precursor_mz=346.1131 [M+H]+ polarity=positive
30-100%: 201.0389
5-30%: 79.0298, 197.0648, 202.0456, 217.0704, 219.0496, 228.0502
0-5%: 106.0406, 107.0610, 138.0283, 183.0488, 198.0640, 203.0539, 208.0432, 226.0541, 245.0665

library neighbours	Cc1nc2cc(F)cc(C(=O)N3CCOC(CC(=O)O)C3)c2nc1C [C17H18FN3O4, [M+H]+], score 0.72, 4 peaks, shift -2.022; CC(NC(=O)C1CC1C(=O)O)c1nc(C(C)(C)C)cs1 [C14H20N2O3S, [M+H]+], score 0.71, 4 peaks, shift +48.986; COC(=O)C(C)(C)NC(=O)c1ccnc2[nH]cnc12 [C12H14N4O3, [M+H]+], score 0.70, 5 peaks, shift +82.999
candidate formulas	C16H16FN5OS (-0.4 ppm), C10H15F4N5O4 (-0.6 ppm), C13H14F3N5O3 (+2.8 ppm), C15H20FNO5S (+3.5 ppm); 73 CHNOPSFCl formulas within 10 ppm
formula	C13H14F3N5O3
smiles	c1(C(=O)NC(C)(C)C(=O)OC)cc(C)nc2nc(C(F)(F)F)nn12
instrument	Bruker timsTOF Pro 2
collision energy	60 eV
ccs	179.7
